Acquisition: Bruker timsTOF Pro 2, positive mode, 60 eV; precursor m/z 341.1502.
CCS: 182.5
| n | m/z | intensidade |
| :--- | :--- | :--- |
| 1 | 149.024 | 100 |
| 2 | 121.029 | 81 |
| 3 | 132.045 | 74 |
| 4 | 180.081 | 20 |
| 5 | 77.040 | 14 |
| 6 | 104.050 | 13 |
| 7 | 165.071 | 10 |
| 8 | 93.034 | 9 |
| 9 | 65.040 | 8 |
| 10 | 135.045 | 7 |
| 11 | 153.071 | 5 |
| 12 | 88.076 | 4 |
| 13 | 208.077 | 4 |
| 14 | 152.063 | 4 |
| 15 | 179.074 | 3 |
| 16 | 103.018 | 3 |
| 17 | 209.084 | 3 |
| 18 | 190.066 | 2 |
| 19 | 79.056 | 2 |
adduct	[M+H]+
neutral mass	340.1423
precursor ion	C19H21N2O4+
fragments	180.081 C13H10N+; 149.024 C8H5O3+; 132.045 C8H6NO+; 121.029 C7H5O2+; 104.050 C7H6N+; 93.034 C6H5O+; 77.040 C6H5+; 65.040 C5H5+
diagnostic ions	77.040 = phenyl
formula	C19H20N2O4
rdbe	11
groups	carboxylic acid; amide; tertiary amine; benzene ring; morpholine
smiles	O=C(O)c1cccc(C(=O)Nc2ccccc2CN2CCOCC2)c1
